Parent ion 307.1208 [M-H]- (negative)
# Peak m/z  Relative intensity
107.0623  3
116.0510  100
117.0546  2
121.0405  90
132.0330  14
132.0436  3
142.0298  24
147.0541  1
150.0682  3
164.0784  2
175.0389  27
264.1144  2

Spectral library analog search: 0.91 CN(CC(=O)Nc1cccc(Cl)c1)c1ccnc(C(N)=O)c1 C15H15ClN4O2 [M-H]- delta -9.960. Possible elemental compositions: C17H16N4O2 (+2.4 ppm), C16H21ClN2O2 (-3.5 ppm), C16H20O6 (+6.8 ppm); 35 CHNOPSFCl formulas within 10 ppm. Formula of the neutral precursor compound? C17H16N4O2. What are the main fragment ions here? 175.0389 C8H5N3O2-, 150.0682 C7H8N3O-, 142.0298 C9H4NO-, 132.0330 C7H4N2O-, 121.0405 C6H5N2O-, 116.0510 C8H6N-, 107.0623 C6H7N2-. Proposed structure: C#Cc1cccc(NC(=O)CN(C)c2ccnc(C(N)=O)c2)c1. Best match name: 4-({[(3-ethynylphenyl)carbamoyl]methyl}(methyl)amino)pyridine-2-carboxamide. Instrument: Bruker timsTOF Pro 2. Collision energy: 40 eV. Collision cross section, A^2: 180.1.
